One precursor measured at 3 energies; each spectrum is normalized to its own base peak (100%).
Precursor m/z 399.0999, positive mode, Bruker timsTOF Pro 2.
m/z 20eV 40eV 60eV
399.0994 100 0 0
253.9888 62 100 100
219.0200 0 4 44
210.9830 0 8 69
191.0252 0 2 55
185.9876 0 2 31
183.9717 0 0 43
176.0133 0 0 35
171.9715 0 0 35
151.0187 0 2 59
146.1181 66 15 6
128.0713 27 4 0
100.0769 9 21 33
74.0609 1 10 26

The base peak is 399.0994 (C17H21Cl2N4O3+) when the collision energy is low and 253.9888 (C10H6Cl2N3O+) when it is high.
adduct: [M+H]+
fragments: 253.9888 C10H6Cl2N3O+; 210.9830 C9H5Cl2N2+; 146.1181 C7H16NO2+; 128.0713 C6H10NO2+; 100.0769 C5H10NO+; 74.0609 C3H8NO+
formula: C17H20Cl2N4O3
smiles: C(=O)(Nc1ccn(-c2ccc(Cl)cc2Cl)n1)N1CCOC(COCC)C1
